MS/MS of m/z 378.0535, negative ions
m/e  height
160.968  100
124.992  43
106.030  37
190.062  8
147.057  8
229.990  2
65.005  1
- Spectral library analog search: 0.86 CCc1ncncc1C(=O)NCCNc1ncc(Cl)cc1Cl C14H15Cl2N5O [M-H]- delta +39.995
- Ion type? [M-H]-
- Formula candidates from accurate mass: C16H15Cl2N5O2 (+1.3 ppm), C10H16ClF6NO5 (-3.5 ppm), C22H9N3O4 (+3.9 ppm), C12H21ClF2NO4PS (+5.9 ppm), C11H11F2N5O8 (+8.5 ppm); 158 CHNOPSFCl formulas within 10 ppm
- Formula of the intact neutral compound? C16H15Cl2N5O2
- Which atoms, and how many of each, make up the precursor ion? C16H14Cl2N5O2-
- What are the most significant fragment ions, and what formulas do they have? 190.062 C9H8N3O2-, 160.968 C5H3Cl2N2-, 147.057 C8H7N2O-, 124.992 C5H2ClN2-
- Which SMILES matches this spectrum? Cc1cc(C(=O)NCCNc2ncc(Cl)cc2Cl)c2c(C)noc2n1
- Instrument: Bruker timsTOF Pro 2
- Collision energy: 40 eV
- Collision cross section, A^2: 186.9
